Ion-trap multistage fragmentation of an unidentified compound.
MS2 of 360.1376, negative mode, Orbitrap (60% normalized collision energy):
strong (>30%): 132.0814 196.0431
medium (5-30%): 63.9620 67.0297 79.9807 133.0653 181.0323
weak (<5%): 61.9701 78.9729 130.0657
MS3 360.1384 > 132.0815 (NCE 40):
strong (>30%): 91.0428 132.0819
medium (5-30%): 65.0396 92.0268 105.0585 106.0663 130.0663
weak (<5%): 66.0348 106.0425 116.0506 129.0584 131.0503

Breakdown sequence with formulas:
C18H22N3O3S- -(C9H12N2O3S)-> C9H10N-
{"adduct": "[M-H]-", "formula": "C18H23N3O3S", "smiles": "O=S(=O)(NC1CC(Cn2cccn2)CC1O)c1cccc(C2CC2)c1"}
